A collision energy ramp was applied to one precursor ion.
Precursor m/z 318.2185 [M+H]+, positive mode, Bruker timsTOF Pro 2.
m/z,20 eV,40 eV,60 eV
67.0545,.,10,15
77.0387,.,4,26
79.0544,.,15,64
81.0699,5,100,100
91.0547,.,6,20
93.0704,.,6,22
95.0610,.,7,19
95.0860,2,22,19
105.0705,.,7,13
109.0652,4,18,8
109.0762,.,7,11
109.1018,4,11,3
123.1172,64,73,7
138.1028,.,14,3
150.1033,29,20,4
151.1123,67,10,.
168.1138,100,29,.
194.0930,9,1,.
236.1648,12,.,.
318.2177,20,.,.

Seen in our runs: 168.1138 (C8H14N3O+) tops the low-energy scan, 81.0699 (C6H9+) tops the high-energy scan.
{"fragments": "236.1648 C14H22NO2+; 168.1138 C8H14N3O+; 151.1123 C10H15O+; 150.1033 C8H12N3+; 138.1028 C7H12N3+; 123.1172 C9H15+; 109.1018 C8H13+; 109.0762 C6H9N2+", "formula": "C18H27N3O2", "smiles": "CC(C)=CC1C(C(=O)NC2CCOC2c2cnn(C)c2)C1(C)C"}
